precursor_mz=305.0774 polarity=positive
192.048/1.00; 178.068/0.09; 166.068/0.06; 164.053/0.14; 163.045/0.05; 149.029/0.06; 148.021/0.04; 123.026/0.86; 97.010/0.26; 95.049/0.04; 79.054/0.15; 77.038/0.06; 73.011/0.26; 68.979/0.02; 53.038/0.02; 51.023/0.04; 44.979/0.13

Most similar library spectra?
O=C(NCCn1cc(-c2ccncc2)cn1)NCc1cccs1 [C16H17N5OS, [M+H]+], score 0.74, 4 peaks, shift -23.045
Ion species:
[M+H]+
Formula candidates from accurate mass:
C7H18ClN4O5P (-0.7 ppm), C15H16N2OS2 (-0.9 ppm), C10H19F2O4PS (-2.8 ppm), C11H19ClF2O3S (-3.4 ppm); 34 CHNOPSFCl formulas within 5 ppm
So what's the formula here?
C15H16N2OS2
Annotate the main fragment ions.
192.048 C10H10NOS+; 166.068 C9H12NS+; 164.053 C9H10NS+; 163.045 C9H9NS+; 149.029 C8H7NS+; 148.021 C8H6NS+; 97.010 C5H5S+
Inferred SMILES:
CCc1cc2c(cc(C(=O)NCc3cccs3)n2C)s1
Molecule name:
2-ETHYL-4-METHYL-N-[(THIOPHEN-2-YL)METHYL]-4H-THIENO[3,2-B]PYRROLE-5-CARBOXAMIDE
Instrument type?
Orbitrap ID-X, MSn scans merged into one pseudo-MS2
Which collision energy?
NCE 15/20/40/60 merged
